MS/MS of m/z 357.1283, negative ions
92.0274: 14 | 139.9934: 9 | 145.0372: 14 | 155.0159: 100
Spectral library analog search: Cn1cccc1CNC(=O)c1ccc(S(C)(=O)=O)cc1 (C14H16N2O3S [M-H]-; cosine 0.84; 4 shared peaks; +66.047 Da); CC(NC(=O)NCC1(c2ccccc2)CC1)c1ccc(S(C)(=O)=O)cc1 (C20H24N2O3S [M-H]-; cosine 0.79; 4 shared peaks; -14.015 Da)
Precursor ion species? [M-H]-
Candidate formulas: C19H22N2O3S (+1.3 ppm), C13H28Cl2N4OS (-1.4 ppm), C9H17F3N8O4 (+8.6 ppm), C16H23ClF4O2 (+9.2 ppm); 92 CHNOPSFCl formulas within 10 ppm
Which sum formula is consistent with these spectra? C19H22N2O3S
Going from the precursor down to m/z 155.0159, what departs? C12H14N2O
Substructures: sulfone; urea; benzene ring
Known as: 1-[(4-methanesulfonylphenyl)methyl]-3-(3-phenylcyclobutyl)urea
Translate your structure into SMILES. CS(=O)(=O)c1ccc(CNC(=O)NC2CC(c3ccccc3)C2)cc1
Instrument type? Bruker timsTOF Pro 2
Which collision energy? 40 eV
CCS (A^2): 197.6
